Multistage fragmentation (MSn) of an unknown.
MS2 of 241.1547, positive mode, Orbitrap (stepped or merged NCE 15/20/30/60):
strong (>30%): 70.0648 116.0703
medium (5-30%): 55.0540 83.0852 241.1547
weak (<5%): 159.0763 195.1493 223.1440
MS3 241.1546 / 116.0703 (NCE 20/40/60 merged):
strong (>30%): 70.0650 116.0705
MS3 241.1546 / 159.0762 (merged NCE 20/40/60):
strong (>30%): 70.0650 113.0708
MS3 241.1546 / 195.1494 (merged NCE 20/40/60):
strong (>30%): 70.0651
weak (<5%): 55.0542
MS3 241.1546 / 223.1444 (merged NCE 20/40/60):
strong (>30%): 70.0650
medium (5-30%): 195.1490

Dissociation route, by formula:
C12H21N2O3+, minus C7H11NO gives C5H10NO2+
C12H21N2O3+, minus C6H10 gives C6H11N2O3+
C12H21N2O3+, minus CH2O2 gives C11H19N2O+
C12H21N2O3+, minus H2O gives C12H19N2O2+
{"adduct": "[M+H]+", "formula": "C12H20N2O3", "smiles": "O=C(O)C1CCCN1C(=O)NC1CCCCC1"}
